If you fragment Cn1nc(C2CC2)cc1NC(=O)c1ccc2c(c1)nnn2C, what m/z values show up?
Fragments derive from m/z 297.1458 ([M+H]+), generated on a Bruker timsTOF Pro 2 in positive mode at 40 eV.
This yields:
High, above 30% of base peak: m/z 132.045,104.050
Mid, 5-30%: m/z 160.052,117.022,78.034,77.039
Low, below 5%: m/z 105.035
Collision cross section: 178.2
